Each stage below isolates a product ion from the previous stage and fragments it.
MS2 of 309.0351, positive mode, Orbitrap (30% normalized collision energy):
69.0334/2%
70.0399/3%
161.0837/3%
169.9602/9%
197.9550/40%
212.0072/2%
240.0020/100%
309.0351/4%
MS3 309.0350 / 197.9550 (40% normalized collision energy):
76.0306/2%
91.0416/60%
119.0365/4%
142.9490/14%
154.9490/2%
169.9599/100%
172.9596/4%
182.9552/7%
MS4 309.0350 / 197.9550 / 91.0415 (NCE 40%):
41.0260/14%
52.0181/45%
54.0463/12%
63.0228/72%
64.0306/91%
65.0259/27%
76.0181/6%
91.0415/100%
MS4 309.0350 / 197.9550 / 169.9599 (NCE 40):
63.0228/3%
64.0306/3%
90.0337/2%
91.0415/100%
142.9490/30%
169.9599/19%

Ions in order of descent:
C12H14BrN4O+, minus C5H9N3 gives C7H5BrNO+, minus CBrO gives C6H5N+
C12H14BrN4O+, minus C5H9N3 gives C7H5BrNO+, minus CO gives C6H5BrN+
ADDUCT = [M+H]+
FORMULA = C12H13BrN4O
SMILES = CC(Cn1cncn1)C(=O)Nc1ccc(Br)cc1
NAME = N-(4-bromophenyl)-2-methyl-3-(1H-1,2,4-triazol-1-yl)propanamide
